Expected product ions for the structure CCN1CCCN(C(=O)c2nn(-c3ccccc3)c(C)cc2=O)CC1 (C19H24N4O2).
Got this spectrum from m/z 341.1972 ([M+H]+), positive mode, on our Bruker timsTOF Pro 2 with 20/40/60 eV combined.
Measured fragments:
mz 142.053 abund 108, mz 185.072 abund 361, mz 212.083 abund 115, mz 213.068 abund 233, mz 215.083 abund 65, mz 242.094 abund 70, mz 270.125 abund 127, mz 341.199 abund 1000
Collision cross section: 183.3
